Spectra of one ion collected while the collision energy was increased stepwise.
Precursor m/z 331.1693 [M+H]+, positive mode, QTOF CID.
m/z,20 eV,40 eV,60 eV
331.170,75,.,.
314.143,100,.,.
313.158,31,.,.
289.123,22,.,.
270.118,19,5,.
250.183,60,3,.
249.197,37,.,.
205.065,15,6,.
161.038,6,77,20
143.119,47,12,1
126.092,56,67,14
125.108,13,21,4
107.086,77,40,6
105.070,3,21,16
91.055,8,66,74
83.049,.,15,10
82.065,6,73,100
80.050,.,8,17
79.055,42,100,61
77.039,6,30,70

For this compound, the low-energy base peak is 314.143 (C15H24NO4S+) and the high-energy base peak is 82.065 (C5H8N+).
formula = C15H26N2O4S
name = 2-{1-[(5-cyclopropyloxolan-2-yl)methanesulfonyl]piperidin-4-yl}acetamide
smiles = NC(=O)CC1CCN(S(=O)(=O)CC2CCC(C3CC3)O2)CC1
